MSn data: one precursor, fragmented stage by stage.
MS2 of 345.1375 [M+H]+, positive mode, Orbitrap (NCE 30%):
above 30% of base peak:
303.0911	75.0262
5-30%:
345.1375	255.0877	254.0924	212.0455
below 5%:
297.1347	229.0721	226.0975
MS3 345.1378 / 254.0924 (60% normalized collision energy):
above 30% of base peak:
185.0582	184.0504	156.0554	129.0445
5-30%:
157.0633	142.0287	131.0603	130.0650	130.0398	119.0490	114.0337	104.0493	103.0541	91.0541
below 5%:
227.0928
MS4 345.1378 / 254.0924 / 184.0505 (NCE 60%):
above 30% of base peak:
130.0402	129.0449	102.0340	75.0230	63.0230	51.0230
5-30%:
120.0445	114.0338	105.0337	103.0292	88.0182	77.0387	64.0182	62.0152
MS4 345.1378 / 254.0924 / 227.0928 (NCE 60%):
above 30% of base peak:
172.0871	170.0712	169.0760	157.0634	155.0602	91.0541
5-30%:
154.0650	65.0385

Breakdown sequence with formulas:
C17H21N4O2S+, minus C3H9NS gives C14H12N3O2+, minus C4H6O gives C10H6N3O+
Molecular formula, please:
C17H20N4O2S
Connectivity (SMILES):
n1cc2c(C(=O)NCCSC)cc(-c3ccco3)nc2n1C(C)C
